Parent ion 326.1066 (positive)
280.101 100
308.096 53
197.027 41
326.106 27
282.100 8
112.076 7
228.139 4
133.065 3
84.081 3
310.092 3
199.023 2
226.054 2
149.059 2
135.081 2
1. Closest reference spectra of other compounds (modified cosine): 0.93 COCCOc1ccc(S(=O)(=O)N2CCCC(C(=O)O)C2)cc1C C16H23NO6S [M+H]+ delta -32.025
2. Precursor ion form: [M+H]+
3. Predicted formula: C15H19NO5S
4. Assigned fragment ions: 308.096 C15H18NO4S+, 280.101 C14H18NO3S+, 197.027 C9H9O3S+, 133.065 C9H9O+, 112.076 C6H10NO+
5. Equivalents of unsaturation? 7
6. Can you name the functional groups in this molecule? carboxylic acid, sulfonamide, benzene ring, piperidine
7. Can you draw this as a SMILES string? O=C(O)C1CCCN(S(=O)(=O)c2ccc3c(c2)CCCO3)C1
8. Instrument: Bruker timsTOF Pro 2
9. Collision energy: 20 eV
10. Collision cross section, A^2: 169.9
